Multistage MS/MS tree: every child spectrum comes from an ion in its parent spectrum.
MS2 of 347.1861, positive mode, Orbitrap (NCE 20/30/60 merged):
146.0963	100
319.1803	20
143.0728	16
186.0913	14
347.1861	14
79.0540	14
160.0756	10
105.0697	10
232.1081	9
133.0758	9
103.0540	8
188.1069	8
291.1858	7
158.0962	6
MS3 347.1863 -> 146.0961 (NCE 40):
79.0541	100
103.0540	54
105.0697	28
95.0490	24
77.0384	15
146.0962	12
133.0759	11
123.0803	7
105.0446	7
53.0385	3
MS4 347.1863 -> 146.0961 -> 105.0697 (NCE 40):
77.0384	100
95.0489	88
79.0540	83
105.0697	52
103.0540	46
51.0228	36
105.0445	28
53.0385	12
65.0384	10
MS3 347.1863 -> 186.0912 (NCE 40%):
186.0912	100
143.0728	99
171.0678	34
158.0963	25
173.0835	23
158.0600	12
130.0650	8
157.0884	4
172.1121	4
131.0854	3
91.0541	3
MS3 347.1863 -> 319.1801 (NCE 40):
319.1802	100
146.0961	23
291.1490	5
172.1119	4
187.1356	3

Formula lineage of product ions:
C21H23N4O+ -(N2)-> C21H23N2O+
1. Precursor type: [M+H]+
2. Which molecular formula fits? C21H22N4O
3. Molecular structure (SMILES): CCc1ccc(-n2nnc(C(=O)N3CCCc4ccccc43)c2C)cc1
